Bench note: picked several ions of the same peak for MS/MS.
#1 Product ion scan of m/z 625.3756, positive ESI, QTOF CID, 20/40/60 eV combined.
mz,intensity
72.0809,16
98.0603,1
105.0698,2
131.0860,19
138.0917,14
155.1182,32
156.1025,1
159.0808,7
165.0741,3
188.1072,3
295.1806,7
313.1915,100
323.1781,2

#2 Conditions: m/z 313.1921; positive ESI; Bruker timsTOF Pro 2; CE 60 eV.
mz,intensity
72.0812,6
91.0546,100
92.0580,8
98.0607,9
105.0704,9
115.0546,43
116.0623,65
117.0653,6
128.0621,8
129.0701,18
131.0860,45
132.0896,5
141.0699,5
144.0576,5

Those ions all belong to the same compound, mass 312.1842 from 625.3756 as [2M+H]+, 312.1848 from 313.1921 as [M+H]+.
{"formula": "C19H24N2O2", "fragments": "from the [M+H]+ precursor, 131.0860 C10H11+; 129.0701 C10H9+; 116.0623 C9H8+; 115.0546 C9H7+; 91.0546 C7H7+", "smiles": "Cc1ccc(C=CCC(=O)NCC2CC(=O)N(C3CC3)C2)cc1", "name": "N-[(1-cyclopropyl-5-oxopyrrolidin-3-yl)methyl]-4-(4-methylphenyl)but-3-enamide"}
